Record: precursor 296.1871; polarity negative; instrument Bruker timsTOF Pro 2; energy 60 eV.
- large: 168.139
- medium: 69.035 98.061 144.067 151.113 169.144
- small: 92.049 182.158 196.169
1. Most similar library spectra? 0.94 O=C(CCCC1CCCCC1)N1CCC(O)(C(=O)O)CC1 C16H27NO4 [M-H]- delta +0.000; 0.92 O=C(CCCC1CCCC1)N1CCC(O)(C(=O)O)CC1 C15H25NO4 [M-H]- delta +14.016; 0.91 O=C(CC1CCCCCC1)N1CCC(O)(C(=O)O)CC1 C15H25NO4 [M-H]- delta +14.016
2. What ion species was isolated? [M-H]-
3. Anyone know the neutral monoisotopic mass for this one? 297.1940
4. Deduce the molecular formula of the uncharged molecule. C16H27NO4
5. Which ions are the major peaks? 168.139 C10H18NO-, 151.113 C10H15O-, 144.067 C6H10NO3-, 98.061 C5H8NO-, 69.035 C4H5O-
6. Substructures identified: carboxylic acid, amide, alcohol, piperidine
7. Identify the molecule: 1-[2-(4,4-dimethylcyclohexyl)acetyl]-4-hydroxypiperidine-4-carboxylic acid
8. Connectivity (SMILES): CC1(C)CCC(CC(=O)N2CCC(O)(C(=O)O)CC2)CC1
